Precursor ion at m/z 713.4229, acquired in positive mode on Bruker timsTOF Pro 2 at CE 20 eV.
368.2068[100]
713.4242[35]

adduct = [2M+Na]+
formula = C18H27N5O2
rdbe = 8
